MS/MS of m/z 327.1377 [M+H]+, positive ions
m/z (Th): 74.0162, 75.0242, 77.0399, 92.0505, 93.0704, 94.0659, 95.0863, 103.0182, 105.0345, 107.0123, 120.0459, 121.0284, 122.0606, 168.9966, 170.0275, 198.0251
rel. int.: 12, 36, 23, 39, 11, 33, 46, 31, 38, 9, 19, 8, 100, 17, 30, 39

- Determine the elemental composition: C15H22N2O4S
- Give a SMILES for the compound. CNS(=O)(=O)c1cccc(C(=O)NC2CCOC(C)(C)C2)c1
- Instrument: Bruker timsTOF Pro 2
- CE: 60 eV
- Collision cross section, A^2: 181.7
